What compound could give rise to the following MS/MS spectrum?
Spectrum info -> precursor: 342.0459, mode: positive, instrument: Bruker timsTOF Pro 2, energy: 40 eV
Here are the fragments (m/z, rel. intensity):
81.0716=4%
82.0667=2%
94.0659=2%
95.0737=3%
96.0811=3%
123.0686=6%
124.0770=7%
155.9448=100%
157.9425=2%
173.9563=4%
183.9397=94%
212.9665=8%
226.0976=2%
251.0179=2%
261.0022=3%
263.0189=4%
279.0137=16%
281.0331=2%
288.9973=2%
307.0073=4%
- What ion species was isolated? [M+H]+
- Proposed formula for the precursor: C13H17BrN3O3+
- Give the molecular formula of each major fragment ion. 279.0137 C12H12BrN2O+; 212.9665 C7H6BrN2O+; 183.9397 C6H3BrNO+; 155.9448 C5H3BrN+; 124.0770 C7H10NO+
- Candidate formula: C13H16BrN3O3
- Can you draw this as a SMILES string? NC(=O)CC1(O)CCCN(C(=O)c2ncccc2Br)C1
